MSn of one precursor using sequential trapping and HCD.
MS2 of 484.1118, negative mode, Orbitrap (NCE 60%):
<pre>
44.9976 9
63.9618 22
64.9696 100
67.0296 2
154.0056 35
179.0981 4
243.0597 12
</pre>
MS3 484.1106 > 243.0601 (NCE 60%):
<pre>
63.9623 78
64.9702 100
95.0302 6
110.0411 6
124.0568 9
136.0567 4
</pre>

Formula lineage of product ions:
C21H24ClFN3O5S- -(C8H13ClFNO4)-> C13H11N2OS-
1. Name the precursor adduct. [M+HCOO]-
2. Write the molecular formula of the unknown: C20H23ClFN3O3S
3. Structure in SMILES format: O=C(NCCCS(=O)(=O)N1CCN(c2ccc(F)cc2)CC1)c1ccc(Cl)cc1
